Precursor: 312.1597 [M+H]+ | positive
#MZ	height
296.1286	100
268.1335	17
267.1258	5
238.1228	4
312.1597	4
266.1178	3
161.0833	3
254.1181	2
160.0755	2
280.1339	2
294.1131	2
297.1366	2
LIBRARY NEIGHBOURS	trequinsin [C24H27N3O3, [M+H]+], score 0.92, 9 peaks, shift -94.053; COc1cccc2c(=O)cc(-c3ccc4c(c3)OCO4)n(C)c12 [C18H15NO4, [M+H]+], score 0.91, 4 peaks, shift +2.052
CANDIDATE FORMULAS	C19H21NO3 (+0.9 ppm), C9H19F2N7O3 (+2.2 ppm), C16H22FNO4 (-2.8 ppm), C14H22ClN5O (+3.6 ppm), C9H22FN7O2S (-5.0 ppm); 14 CHNOPSFCl formulas within 5 ppm
FORMULA	C19H21NO3
PRECURSOR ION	C19H22NO3+
FRAGMENTS	296.1286 C18H18NO3+, 268.1335 C17H18NO2+, 267.1258 C17H17NO2+, 238.1228 C16H16NO+
SMILES	COc1ccc2c(c1)CCN=C2Cc1ccc(OC)c(OC)c1
INSTRUMENT	Orbitrap ID-X
COLLISION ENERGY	NCE 60
